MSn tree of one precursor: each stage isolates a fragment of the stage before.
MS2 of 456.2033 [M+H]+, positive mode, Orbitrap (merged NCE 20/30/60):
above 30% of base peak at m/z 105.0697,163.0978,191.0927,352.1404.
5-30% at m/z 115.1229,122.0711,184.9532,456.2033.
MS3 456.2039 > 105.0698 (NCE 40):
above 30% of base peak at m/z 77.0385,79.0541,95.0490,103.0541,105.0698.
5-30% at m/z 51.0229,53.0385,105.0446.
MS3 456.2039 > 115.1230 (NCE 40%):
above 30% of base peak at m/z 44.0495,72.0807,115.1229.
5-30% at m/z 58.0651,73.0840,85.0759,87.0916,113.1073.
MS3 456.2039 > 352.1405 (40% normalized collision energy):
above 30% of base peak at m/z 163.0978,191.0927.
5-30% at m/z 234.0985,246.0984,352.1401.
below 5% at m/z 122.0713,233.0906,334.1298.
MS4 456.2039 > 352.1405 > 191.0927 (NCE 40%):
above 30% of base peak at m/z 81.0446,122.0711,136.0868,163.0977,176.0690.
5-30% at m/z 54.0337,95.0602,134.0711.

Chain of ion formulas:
C26H26N5O3+ -(C18H17N5O3)-> C8H9+
C26H26N5O3+ -(C8H8)-> C18H18N5O3+
Formula: C26H25N5O3
Smiles: Cc1c(C)n2c3c(=O)n(CC(=O)c4ccccc4)c(=O)n(C)c3nc2n1C(C)c1ccccc1
